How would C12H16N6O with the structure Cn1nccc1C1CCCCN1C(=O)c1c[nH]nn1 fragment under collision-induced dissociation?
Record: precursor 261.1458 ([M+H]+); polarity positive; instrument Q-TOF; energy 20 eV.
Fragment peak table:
High: 179.0931 [C8H11N4O+]; 188.0822; 261.1468 [C12H17N6O+] | Mid: 83.0614 [C4H7N2+]; 84.0821 [C5H10N+]; 95.0610 [C5H7N2+]; 123.0924 [C7H11N2+]; 149.1082 [C9H13N2+]; 164.1187 [C9H14N3+]; 192.1129 [C10H14N3O+]; 216.1137; 233.1407
